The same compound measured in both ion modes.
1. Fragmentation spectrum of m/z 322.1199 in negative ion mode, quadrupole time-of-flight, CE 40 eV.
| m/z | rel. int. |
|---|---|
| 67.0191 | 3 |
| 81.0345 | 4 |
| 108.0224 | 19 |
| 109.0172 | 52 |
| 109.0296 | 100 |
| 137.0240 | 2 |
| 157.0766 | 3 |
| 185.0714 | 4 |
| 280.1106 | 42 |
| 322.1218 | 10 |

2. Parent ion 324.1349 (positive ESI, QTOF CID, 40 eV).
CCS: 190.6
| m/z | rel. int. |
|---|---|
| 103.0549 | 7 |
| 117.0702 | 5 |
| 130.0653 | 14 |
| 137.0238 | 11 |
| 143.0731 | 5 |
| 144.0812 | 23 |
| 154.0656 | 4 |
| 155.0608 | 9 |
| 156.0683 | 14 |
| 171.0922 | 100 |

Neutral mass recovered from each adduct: 323.1272 from 322.1199 as [M-H]-; 323.1276 from 324.1349 as [M+H]+.
formula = C18H17N3O3
fragments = from the [M+H]+ precursor, 171.0922 C11H11N2+, 156.0683 C10H8N2+, 155.0608 C10H7N2+, 154.0656 C11H8N+, 137.0238 C7H5O3+
smiles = O=C(NCc1cccc(-c2cnn(C)c2)c1)c1cc(O)cc(O)c1
